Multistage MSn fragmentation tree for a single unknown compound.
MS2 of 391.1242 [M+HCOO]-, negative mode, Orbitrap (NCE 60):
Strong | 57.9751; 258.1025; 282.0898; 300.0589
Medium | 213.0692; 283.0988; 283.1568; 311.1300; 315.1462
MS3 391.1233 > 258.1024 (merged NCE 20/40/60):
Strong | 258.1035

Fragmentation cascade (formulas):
C21H19N4O2S- -(C4H7NO2S)-> C17H12N3-
Which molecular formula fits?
C20H18N4S
What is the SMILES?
CCNC(=S)Nc1ccc(-c2nccc3c2[nH]c2ccccc23)cc1
Any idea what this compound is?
N-[4-(9H-beta-carbolin-1-yl)phenyl]-N'-ethylthiourea
